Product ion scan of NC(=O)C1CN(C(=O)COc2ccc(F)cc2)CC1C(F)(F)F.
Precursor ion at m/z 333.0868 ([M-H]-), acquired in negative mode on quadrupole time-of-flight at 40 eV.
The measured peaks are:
          mass/charge    relative abundance                   ion
-----------------------------------------------------------------
             200.0864                     6
             234.0827                    16
             238.0667                     5          C12H10F2NO2-
             249.0690                   100          C12H10FN2O3-
             300.0518                     2          C13H8F4N2O2-
Collision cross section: 188.2
